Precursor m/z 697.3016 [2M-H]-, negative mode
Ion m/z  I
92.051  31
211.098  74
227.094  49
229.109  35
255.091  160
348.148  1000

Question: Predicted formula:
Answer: C19H19N5O2
Question: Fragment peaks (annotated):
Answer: 348.148 C19H18N5O2-; 229.109 C12H13N4O-; 227.094 C12H11N4O-; 211.098 C12H11N4-; 92.051 C6H6N-
Question: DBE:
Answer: 13
Question: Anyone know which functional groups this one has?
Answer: amide, benzene ring
Question: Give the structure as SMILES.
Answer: c1(-c2n[nH]c(C)n2)cccc(C(=O)NC(C)C(=O)Nc2ccccc2)c1
Question: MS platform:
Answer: Bruker timsTOF Pro 2
Question: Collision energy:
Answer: stepped 20/40/60 eV
Question: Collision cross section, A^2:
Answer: 257.1
